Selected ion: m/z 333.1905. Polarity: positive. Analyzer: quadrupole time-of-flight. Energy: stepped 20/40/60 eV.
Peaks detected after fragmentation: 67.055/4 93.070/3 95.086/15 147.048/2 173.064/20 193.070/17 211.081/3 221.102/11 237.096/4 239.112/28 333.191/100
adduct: [M+H]+
formula: C15H23F3N4O
name: 4-[4-ethyl-5-(2,2,2-trifluoroethyl)-4H-1,2,4-triazol-3-yl]-1-oxa-4-azaspiro[5.5]undecane
smiles: CCn1c(CC(F)(F)F)nnc1N1CCOC2(CCCCC2)C1
